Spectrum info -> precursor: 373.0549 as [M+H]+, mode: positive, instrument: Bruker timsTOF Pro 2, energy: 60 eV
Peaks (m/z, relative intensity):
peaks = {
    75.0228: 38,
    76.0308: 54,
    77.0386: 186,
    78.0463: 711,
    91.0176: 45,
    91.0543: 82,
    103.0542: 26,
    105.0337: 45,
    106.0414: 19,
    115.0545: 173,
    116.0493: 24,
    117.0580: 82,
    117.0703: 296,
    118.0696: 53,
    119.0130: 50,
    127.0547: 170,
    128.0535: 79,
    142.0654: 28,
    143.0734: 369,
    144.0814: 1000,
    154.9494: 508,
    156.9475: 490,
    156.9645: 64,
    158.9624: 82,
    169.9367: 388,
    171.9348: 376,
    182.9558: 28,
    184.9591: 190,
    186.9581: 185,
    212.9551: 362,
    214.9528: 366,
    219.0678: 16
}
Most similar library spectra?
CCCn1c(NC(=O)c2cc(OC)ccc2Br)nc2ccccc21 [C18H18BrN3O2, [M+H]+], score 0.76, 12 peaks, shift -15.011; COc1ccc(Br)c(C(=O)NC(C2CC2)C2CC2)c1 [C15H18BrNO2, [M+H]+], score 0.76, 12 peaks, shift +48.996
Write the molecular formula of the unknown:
C18H17BrN2O2
For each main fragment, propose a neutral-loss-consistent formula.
169.9367 C6H3BrO+, 154.9494 C6H4Br+, 144.0814 C10H10N+, 143.0734 C10H9N+, 78.0463 C6H6+
Diagnostic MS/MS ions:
77.0386 = phenyl
Structure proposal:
COc1ccc(C(=O)NCCc2c[nH]c3ccccc23)cc1Br
